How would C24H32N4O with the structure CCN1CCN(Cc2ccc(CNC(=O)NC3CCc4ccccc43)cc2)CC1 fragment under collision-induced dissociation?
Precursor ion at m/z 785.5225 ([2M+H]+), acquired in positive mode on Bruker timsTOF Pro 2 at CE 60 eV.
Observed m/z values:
STRONG (above 30% of base peak): 163.087	393.266
MEDIUM (5-30%): 113.108	117.070	146.060	236.144	277.202	279.150
WEAK (below 5%): 120.081
Collision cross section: 280.7
